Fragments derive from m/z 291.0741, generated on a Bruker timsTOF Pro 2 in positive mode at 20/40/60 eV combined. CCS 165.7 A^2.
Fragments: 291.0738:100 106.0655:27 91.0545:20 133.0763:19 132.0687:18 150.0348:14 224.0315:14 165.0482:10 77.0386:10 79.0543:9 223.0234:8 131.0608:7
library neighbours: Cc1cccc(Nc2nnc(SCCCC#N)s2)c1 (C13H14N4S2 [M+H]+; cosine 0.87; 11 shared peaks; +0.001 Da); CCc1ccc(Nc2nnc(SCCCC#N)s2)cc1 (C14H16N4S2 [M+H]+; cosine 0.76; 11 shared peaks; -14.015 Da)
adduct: [M+H]+
candidate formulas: C10H21ClFO2PS (-1.4 ppm), C13H14N4S2 (+2.9 ppm), C11H16FN2O2PS (+4.9 ppm), C12H18O4S2 (+7.5 ppm), C11H15ClF4O2 (-9.8 ppm); 54 CHNOPSFCl formulas within 10 ppm
formula: C13H14N4S2
rdbe: 9
smiles: Cc1ccc(Nc2nnc(SCCCC#N)s2)cc1
